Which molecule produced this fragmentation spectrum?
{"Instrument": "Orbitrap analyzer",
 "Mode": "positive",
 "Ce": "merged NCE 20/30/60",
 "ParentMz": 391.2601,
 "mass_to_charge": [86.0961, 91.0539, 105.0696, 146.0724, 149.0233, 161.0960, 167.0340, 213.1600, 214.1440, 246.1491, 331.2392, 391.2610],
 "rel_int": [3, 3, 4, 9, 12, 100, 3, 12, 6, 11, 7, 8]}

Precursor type [M+H]+; M(neutral) = 391.2601 - 1.0073 = 390.2528 Da.
We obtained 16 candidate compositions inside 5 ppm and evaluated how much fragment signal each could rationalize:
C22H34N2O4 +2.5 ppm, 100%
C20H31FN6O -3.9 ppm, 70%
C12H33ClF2N10 -4.6 ppm, 60%
In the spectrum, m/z 213.1600 is attributed to C11H21N2O2+ from C22H34N2O4, which C20H31FN6O cannot reproduce.
Most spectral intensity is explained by C22H34N2O4; it sits at +2.5 ppm with RDBE 7.
Taking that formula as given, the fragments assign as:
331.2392 C20H31N2O2+, loss of C2H4O2
246.1491 C15H20NO2+, loss of C7H15NO2
214.1440 C11H20NO3+, loss of C11H15NO
213.1600 C11H21N2O2+, loss of C11H14O2
161.0960 C11H13O+, loss of C11H22N2O3
146.0724 C10H10O+, loss of C12H25N2O3
Bond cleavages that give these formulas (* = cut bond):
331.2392 *C(CC(C)C)NC(=O)CCCNC(=O)c1ccc(C(C)(C)C)cc1
246.1491 *C(=O)CCCNC(=O)c1ccc(C(C)(C)C)cc1
214.1440 *CCCC(=O)NC(CC(C)C)C(=O)OC
161.0960 *C(=O)c1ccc(C(C)(C)C)cc1
With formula C22H34N2O4, the structure that explains the spectrum is C(C)(C)(C)c1ccc(C(=O)NCCCC(=O)NC(CC(C)C)C(=O)OC)cc1.
